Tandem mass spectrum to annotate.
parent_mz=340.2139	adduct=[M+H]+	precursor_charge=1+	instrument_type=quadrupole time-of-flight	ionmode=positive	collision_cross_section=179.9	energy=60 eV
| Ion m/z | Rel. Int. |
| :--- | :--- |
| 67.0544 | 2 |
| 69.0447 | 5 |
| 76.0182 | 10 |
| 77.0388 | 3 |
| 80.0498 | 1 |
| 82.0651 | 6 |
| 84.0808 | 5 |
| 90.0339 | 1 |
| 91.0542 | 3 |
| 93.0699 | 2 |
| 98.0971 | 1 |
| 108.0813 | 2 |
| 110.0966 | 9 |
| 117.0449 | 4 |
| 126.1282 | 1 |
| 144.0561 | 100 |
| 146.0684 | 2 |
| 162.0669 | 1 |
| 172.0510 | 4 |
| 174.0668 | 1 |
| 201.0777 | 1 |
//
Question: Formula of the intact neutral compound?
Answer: C19H25N5O
Question: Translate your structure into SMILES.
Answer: n1(-c2ccnc(C(=O)N3CCC4CCC(C3)N4C(C)C)c2)cccn1
